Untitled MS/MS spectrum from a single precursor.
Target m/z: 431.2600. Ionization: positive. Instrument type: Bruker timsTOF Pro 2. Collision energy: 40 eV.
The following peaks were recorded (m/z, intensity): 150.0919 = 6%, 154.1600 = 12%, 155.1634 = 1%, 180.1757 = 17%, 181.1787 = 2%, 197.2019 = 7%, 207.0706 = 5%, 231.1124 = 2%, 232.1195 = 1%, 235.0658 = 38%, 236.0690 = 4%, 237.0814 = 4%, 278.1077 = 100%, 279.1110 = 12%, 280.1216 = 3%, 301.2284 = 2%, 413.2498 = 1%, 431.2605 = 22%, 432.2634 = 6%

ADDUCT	[M+H]+
FORMULA	C22H34N6OS
SMILES	CSc1nc2nc(C)c(CC(=O)NCCN3CCC4(CCCCC4)CC3)c(C)n2n1
